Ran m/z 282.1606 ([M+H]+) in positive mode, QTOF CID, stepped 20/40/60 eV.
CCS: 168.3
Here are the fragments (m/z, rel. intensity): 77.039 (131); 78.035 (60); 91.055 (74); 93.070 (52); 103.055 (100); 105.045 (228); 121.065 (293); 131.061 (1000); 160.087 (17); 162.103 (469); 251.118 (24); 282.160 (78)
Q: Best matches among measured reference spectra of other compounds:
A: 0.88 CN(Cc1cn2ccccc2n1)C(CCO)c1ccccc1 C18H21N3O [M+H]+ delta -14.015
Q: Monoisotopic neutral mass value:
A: 281.1528
Q: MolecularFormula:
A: C17H19N3O
Q: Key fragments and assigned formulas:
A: 162.103 C9H12N3+, 131.061 C8H7N2+, 121.065 C8H9O+, 103.055 C8H7+, 77.039 C6H5+
Q: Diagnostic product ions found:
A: 91.055 = benzyl/tropylium, 77.039 = phenyl
Q: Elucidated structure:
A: Oc1cccc(C(C)N(C)Cc2cn3ccccc3n2)c1
